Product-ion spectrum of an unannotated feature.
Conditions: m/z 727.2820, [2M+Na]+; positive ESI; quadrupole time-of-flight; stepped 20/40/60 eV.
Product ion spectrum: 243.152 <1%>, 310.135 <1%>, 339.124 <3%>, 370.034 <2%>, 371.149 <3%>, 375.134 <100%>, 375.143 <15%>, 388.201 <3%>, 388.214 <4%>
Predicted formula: C17H24N2O4S
Identify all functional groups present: amide, alcohol, sulfonamide, benzene ring
Structural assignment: O=S(=O)(NC1CCC(CO)CC1)c1cccc(C(=O)NCC=C)c1
